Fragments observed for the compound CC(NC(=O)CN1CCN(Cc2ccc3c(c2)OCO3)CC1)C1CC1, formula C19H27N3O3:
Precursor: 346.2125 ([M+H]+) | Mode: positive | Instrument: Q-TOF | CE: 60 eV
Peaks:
ms2 <- data.frame(mz_array = c(77.039, 79.055, 105.034, 135.045),
  intensity_array = c(287, 91, 130, 1000))
Ion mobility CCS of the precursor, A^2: 184.0
